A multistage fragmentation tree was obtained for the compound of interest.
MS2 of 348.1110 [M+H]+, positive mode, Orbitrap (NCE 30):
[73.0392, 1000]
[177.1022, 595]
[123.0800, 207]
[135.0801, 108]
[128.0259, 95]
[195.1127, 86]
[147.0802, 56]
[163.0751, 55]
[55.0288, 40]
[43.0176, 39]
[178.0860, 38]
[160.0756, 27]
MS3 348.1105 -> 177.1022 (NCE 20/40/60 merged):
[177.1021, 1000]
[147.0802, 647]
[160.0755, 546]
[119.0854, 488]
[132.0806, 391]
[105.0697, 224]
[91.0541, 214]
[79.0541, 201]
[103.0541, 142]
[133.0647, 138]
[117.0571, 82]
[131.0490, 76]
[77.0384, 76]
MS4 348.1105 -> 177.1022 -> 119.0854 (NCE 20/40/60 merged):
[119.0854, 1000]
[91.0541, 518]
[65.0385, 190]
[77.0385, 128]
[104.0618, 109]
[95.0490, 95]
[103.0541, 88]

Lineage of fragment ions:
C17H19ClN3O3+ -(C7H6ClNO2)-> C10H13N2O+ -(CH2N2O)-> C9H11+
FORMULA	C17H18ClN3O3
SMILES	Cc1cccc(OCC(=O)NNC(=O)Nc2cccc(Cl)c2)c1C
